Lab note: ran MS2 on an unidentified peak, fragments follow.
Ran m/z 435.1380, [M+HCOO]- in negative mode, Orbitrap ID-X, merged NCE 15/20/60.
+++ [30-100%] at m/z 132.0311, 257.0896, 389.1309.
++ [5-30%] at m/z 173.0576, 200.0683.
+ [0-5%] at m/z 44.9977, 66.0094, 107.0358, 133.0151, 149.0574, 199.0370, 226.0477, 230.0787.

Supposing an [M+HCOO]- ion, M works out to 435.1380 - 44.9982 = 390.1398 Da.
Formula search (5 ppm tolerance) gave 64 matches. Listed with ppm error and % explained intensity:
C13H20F2N8O2S 0.0 ppm, 99%
C15H18N8O5 -0.6 ppm, 100%
C14H24FN6O2PS -1.3 ppm, 98%
C15H24ClFN6OS -1.8 ppm, 97%
Final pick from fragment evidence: C15H18N8O5, at -0.6 ppm, RDBE 11.
Assigned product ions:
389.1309 C15H17N8O5-, loss of formic acid from the adduct (CH2O2)
132.0311 C5H2N5-, loss of C11H17N3O7
Substructures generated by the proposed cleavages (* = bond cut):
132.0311 *c1nc(N)c2ncn(*)c2n1
Based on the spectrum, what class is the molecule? Nucleosides, nucleotides, and analogues / Purine nucleosides
The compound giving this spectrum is Regadenoson, C15H18N8O5, SMILES n1cn(C2OC(CO)C(O)C2O)c2nc(-n3cc(C(=O)NC)cn3)nc(N)c12.
